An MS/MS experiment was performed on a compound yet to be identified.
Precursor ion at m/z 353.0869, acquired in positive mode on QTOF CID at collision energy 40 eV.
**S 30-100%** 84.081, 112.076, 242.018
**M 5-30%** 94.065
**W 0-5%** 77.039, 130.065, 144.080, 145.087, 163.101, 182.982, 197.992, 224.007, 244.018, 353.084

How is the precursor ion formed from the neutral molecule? [M+H]+. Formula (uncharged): C16H21BrN2O2. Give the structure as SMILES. c1ccc(Br)c(C2CN(C(=O)C3CCNCC3)CCO2)c1. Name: 2-(2-bromophenyl)-4-(piperidine-4-carbonyl)morpholine.
